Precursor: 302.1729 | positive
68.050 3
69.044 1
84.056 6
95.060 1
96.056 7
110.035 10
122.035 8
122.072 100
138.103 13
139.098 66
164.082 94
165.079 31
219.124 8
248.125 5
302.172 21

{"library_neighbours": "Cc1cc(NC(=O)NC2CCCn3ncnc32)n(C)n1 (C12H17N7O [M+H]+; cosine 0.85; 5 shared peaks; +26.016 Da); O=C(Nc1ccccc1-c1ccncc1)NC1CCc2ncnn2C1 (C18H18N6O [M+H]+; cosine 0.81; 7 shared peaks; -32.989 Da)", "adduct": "[M+H]+", "candidate_formulas": "C16H22F3NO (+0.9 ppm), C14H19N7O (+1.7 ppm), C10H24FN3O6 (+2.4 ppm), C9H19F4N7 (+6.0 ppm), C13H23N3O5 (+6.2 ppm); 20 CHNOPSFCl formulas within 10 ppm", "formula": "C14H19N7O", "fragments": "219.124 C11H15N4O+; 164.082 C8H10N3O+; 139.098 C6H11N4+; 138.103 C7H12N3+; 122.072 C6H8N3+; 122.035 C5H4N3O+; 110.035 C4H4N3O+; 96.056 C4H6N3+", "rdbe": "9", "smiles": "C1CCC1n1nccc1NC(=O)NC1CCCn2ncnc21", "instrument": "Bruker timsTOF Pro 2", "collision_energy": "20/40/60 eV combined", "ccs": "171.4"}
